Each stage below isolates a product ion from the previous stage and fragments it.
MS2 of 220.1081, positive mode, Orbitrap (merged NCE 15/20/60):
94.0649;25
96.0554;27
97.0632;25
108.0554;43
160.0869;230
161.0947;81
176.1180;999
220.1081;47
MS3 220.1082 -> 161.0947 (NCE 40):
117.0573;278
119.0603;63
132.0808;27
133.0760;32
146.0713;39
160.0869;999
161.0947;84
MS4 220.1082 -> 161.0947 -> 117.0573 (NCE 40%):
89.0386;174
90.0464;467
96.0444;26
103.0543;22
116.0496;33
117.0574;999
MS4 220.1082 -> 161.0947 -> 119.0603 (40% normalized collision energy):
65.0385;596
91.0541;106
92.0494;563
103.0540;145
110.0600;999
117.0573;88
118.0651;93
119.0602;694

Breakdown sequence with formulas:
C11H14N3O2+ -(C2H3O2)-> C9H11N3+ -(CH4N2)-> C8H7N+
C11H14N3O2+ -(C2H3O2)-> C9H11N3+ -(C2H4N)-> C7H7N2+
Selected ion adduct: [M+H]+. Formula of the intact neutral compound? C11H13N3O2. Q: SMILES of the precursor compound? Cc1cc(C(=O)O)c(C)n1-c1ccn(C)n1.
